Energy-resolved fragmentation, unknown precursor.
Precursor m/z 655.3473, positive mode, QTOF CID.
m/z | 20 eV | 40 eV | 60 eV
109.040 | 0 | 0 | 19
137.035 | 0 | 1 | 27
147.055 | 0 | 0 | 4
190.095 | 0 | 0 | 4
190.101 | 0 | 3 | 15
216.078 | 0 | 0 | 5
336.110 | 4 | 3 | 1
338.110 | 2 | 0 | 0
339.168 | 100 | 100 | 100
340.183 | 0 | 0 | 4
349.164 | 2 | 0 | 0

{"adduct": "[2M+Na]+", "fragments": "339.168 C18H24N2NaO3+, 109.040 C5H5N2O+", "formula": "C18H24N2O3", "smiles": "COc1cc(C(=O)N(C)C(C)CC#N)ccc1OC1CCCC1"}
